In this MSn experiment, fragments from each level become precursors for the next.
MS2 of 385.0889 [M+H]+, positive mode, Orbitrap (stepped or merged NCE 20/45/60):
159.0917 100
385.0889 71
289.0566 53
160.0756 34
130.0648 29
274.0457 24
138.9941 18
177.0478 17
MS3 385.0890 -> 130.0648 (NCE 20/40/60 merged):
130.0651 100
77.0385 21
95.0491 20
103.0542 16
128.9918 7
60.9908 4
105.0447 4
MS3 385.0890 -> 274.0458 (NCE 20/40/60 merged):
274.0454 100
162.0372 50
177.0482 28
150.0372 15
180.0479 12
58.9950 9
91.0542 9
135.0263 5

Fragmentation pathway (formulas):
C19H18ClN4OS+ -(C10H10ClN3OS)-> C9H8N+
C19H18ClN4OS+ -(C4H5N3O)-> C15H13ClNS+
{"formula": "C19H17ClN4OS", "name": "(+)-JQ-1-aldehyde", "smiles": "Cc1sc2c(c1C)C(c1ccc(Cl)cc1)=NC(CC=O)c1nnc(C)n1-2"}
